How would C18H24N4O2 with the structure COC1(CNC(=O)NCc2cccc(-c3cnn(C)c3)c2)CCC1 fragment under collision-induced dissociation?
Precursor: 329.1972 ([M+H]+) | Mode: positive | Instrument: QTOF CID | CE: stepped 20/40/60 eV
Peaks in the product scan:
[67.0545] 21 = C5H7+
[84.0810] 100 = C5H10N+
[103.0546] 12
[116.1075] 47 = C6H14NO+
[155.0611] 14 = C10H7N2+
[171.0925] 54 = C11H11N2+
[214.0982] 32 = C12H12N3O+
[297.1718] 63 = C17H21N4O+
